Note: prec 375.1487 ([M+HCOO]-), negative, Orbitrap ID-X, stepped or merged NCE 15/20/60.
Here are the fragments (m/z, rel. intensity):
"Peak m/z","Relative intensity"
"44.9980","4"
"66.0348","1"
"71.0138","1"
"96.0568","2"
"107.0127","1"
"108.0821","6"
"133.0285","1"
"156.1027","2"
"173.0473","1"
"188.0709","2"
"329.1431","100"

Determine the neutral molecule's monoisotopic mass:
330.1503
Which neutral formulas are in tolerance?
C14H20F2N4O3 (+0.5 ppm), C11H21F3N4O4 (-3.0 ppm), C18H28Cl2O (-3.7 ppm), C10H27N4O4PS (+4.3 ppm); 24 CHNOPSFCl formulas within 5 ppm
Top-ranked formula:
C14H20F2N4O3
Which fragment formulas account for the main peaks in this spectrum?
329.1431 C14H19F2N4O3-; 108.0821 C7H10N-
Observed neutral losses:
CH2O2 (formic acid from the adduct) to 329.1431
Putative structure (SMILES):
Cn1ncc(NC(=O)N2CCOC(C3CCCO3)C2)c1C(F)F
